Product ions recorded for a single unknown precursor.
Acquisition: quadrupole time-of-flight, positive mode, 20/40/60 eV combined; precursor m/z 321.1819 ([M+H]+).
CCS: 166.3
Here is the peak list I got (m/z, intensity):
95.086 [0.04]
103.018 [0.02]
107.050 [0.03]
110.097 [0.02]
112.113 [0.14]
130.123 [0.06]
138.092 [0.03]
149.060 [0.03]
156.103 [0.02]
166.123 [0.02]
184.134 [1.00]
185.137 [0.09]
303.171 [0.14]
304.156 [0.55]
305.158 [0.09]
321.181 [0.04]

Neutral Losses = H3N (ammonia) to 304.156; H2O (water) to 303.171
Formula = C17H24N2O4
Smiles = NC(=O)c1ccc(OCCC(=O)N2CCCCC(CO)C2)cc1
